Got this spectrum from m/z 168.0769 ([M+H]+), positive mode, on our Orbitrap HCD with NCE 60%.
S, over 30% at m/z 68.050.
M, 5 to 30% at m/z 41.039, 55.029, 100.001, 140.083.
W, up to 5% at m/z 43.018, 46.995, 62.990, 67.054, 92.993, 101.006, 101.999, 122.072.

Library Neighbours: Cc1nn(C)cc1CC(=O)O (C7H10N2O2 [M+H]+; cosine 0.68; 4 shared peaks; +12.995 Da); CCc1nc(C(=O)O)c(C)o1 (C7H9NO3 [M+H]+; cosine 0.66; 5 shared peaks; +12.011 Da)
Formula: C7H9N3O2
Fragments: 41.039 C3H5+
Smiles: C1(c2n[nH]c(CC(=O)O)n2)CC1
